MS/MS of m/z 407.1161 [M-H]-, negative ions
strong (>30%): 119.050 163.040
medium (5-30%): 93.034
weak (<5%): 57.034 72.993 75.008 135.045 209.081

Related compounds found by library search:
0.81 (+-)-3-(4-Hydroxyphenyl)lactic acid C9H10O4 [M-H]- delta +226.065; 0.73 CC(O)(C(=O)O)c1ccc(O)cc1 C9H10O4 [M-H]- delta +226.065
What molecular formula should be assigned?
C20H24O7S
Assign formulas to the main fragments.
163.040 C9H7O3-; 135.045 C8H7O2-; 119.050 C8H7O-; 93.034 C6H5O-; 75.008 C2H3O3-
Compound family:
Phenylpropanoids and polyketides > Phenylpropanoic acids
Canonical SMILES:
c1(OS(C)(=O)=O)ccc(CCOc2ccc(CC(OCC)C(=O)O)cc2)cc1
Assigned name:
Tesaglitazar
MS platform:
Orbitrap ID-X
Energy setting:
NCE 60%
